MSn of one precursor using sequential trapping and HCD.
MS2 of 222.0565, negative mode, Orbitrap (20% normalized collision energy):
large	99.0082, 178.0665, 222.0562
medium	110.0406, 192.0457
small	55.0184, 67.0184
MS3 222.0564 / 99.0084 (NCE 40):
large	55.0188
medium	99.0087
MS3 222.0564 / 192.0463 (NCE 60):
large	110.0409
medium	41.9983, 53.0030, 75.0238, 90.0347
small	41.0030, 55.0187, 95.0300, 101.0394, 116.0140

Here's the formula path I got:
C11H9FNO3-, minus C7H6FN gives C4H3O3-
C11H9FNO3-, minus CH2O gives C10H7FNO2-
PRECURSOR_TYPE: [M-H]-. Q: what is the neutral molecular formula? C11H10FNO3. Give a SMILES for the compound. O=C(O)C1CC(=O)N(c2cccc(F)c2)C1.
